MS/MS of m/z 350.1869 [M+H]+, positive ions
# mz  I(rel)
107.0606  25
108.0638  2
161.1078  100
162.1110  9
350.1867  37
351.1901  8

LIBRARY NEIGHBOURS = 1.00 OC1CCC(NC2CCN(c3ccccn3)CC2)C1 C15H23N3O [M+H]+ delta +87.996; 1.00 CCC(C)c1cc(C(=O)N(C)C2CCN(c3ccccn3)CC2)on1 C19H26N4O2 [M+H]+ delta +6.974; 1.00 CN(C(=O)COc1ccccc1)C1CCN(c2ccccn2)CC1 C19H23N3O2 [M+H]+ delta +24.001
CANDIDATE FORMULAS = C21H23N3O2 (+1.7 ppm), C19H28NO3P (-3.0 ppm), C20H28ClNO2 (-3.5 ppm), C16H24ClN7 (+4.2 ppm), C14H28N3O5P (+8.5 ppm); 41 CHNOPSFCl formulas within 10 ppm
FORMULA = C21H23N3O2
FRAGMENTS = 161.1078 C10H13N2+, 107.0606 C6H7N2+
GROUPS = amide, benzene ring, pyridine, piperidine, furan
SMILES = Cc1c(C(=O)N(C)C2CCN(c3ccccn3)CC2)oc2ccccc12
INSTRUMENT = Bruker timsTOF Pro 2
COLLISION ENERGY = 20 eV
CCS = 187.6
